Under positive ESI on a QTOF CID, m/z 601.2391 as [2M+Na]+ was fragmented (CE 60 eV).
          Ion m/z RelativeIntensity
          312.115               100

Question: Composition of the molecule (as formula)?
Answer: C15H19N3OS
